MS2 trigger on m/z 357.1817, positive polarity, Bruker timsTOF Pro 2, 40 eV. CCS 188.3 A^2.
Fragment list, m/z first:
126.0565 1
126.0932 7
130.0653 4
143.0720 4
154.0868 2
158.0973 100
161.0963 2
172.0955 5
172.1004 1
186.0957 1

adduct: [M+H]+
neutral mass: 356.1736
precursor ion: C20H25N2O4+
fragments: 158.0973 C11H12N+, 143.0720 C7H11O3+, 130.0653 C9H8N+, 126.0932 C7H12NO+
diagnostic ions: 130.0653 = indolylmethyl (quinolinium)
formula: C20H24N2O4
rdbe: 10
groups: carboxylic acid; amide; benzene ring; indole; pyrrolidine
smiles: CCn1cc(CC(=O)N2CC3COCCC3(C(=O)O)C2)c2ccccc21
